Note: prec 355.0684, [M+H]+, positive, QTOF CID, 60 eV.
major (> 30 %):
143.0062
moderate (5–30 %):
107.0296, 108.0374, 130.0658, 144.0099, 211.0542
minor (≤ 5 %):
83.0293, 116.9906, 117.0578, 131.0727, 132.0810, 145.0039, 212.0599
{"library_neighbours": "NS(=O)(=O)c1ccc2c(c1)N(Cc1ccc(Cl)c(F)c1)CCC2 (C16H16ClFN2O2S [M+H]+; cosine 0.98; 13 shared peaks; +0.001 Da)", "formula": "C16H16ClFN2O2S", "fragments": "211.0542 C9H11N2O2S+; 143.0062 C7H5ClF+; 108.0374 C7H5F+; 107.0296 C7H4F+", "name": "1-[(2-chloro-4-fluorophenyl)methyl]-1,2,3,4-tetrahydroquinoline-7-sulfonamide", "smiles": "c1cc(F)cc(Cl)c1CN1CCCc2ccc(S(N)(=O)=O)cc21"}
